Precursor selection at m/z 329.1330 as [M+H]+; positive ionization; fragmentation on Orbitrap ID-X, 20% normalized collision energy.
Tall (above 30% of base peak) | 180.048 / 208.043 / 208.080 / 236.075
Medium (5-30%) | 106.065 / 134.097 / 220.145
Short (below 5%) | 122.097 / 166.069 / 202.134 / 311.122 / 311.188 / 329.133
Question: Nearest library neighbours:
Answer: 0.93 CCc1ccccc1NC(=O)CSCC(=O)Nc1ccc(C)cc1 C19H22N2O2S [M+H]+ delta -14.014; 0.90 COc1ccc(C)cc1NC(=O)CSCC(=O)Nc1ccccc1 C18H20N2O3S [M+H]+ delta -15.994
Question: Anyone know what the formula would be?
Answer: C18H20N2O2S
Question: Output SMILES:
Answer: Cc1ccc(NC(=O)CSCC(=O)Nc2ccccc2)c(C)c1
